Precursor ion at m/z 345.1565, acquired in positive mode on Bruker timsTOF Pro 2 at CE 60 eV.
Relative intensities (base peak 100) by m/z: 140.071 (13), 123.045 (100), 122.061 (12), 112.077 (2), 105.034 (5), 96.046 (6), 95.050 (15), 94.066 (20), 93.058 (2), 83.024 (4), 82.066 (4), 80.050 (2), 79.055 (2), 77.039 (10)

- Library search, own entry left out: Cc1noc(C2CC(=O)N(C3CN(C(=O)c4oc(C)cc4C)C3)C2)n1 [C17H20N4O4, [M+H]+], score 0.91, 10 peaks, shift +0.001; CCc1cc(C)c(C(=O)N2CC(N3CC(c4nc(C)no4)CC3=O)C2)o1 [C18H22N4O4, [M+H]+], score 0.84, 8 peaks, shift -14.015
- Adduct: [M+H]+
- Which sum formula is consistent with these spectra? C17H20N4O4
- Fragment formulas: 123.045 C7H7O2+; 95.050 C6H7O+; 94.066 C6H8N+
- Annotated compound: 1-[1-(3-ethylfuran-2-carbonyl)azetidin-3-yl]-4-(3-methyl-1,2,4-oxadiazol-5-yl)pyrrolidin-2-one
- Which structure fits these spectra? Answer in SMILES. CCc1ccoc1C(=O)N1CC(N2CC(c3nc(C)no3)CC2=O)C1
